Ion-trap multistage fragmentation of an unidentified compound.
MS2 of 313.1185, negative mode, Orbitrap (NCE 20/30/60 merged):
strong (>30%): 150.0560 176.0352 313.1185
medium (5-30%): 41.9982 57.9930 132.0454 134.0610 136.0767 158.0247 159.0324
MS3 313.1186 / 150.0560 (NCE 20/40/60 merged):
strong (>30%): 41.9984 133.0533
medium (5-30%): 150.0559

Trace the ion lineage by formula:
C17H17N2O4-, minus C9H9NO2 gives C8H8NO2-
Adduct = [M-H]-
Formula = C17H18N2O4
Class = Benzenoids > Benzene and substituted derivatives > Phenylacetamides
Smiles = O=C(NO)c1ccc(CC(=O)N(CCO)c2ccccc2)cc1
Name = HPOB
